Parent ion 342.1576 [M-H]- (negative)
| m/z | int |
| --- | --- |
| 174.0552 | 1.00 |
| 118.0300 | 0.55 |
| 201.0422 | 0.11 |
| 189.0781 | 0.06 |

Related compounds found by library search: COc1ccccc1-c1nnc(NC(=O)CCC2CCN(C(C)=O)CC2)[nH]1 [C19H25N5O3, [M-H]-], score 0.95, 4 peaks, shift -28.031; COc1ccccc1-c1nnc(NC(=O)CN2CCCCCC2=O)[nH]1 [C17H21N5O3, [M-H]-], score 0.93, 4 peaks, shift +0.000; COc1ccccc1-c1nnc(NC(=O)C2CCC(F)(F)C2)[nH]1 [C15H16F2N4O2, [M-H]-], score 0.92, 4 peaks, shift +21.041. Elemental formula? C17H21N5O3. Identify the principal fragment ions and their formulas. 201.0422 C9H5N4O2-, 189.0781 C9H9N4O-. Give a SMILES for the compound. COc1ccccc1-c1nnc(NC(=O)CNC(=O)C2CCCC2)[nH]1. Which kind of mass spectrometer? Bruker timsTOF Pro 2. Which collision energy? 60 eV. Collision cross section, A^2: 192.1.
